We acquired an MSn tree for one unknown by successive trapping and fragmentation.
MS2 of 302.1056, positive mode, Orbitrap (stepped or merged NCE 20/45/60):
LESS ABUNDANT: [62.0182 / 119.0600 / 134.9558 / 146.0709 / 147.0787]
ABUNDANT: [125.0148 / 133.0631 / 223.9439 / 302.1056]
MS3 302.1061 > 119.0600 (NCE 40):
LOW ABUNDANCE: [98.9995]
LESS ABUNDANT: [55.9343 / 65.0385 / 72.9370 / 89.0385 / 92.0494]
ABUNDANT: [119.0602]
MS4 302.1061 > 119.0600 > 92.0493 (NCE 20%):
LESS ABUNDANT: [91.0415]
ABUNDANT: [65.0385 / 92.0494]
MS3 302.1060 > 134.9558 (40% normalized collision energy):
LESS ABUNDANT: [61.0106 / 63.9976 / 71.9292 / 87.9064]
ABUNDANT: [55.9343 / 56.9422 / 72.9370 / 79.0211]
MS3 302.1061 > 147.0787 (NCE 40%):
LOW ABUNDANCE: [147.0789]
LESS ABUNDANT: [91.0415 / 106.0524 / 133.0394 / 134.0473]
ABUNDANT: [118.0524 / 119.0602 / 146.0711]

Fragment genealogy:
C16H17ClN3O+ -(C9H10ClNO)-> C7H7N2+ -(CHN)-> C6H6N+
C16H17ClN3O+ -(C8H8ClO)-> C8H9N3+
Q: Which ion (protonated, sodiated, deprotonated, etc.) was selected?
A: [M+H]+
Q: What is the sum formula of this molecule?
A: C16H16ClN3O
Q: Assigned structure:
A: OCCNc1nc2ccccc2n1Cc1cccc(Cl)c1
